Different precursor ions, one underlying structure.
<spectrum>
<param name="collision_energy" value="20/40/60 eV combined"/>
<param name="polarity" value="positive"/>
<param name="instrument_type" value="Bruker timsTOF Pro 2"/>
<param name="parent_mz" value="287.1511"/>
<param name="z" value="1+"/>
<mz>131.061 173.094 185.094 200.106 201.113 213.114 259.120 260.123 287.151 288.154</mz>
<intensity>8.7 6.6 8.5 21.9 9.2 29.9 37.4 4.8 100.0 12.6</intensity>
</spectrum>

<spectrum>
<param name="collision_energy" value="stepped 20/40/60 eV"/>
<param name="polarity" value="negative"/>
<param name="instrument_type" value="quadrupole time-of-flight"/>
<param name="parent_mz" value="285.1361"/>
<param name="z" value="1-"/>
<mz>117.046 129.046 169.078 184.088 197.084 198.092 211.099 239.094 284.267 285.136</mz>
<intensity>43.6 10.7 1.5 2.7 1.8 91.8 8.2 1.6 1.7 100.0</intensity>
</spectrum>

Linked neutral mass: 286.1438 from 287.1511 as [M+H]+, 286.1434 from 285.1361 as [M-H]-
Question: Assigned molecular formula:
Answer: C15H18N4O2
Question: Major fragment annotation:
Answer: from the [M+H]+ precursor, 259.120 C13H15N4O2+; 213.114 C12H13N4+
Question: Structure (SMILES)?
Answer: CCOC(=O)CNc1ccc(-c2nc(C3CC3)n[nH]2)cc1
